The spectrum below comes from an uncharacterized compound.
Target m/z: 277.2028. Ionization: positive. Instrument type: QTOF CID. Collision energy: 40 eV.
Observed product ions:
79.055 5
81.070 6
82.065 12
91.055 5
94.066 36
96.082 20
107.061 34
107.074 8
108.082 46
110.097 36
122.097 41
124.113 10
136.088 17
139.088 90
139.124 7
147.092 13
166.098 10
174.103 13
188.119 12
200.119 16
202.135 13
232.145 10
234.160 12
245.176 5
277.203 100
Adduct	[M+H]+
Formula	C15H24N4O
Smiles	C1CC2CN(c3cc(C)nc(COC)n3)CC2CN1C
Name	rac-4-[(3aR,7aR)-5-methyl-octahydro-1H-pyrrolo[3,4-c]pyridin-2-yl]-2-(methoxymethyl)-6-methylpyrimidine
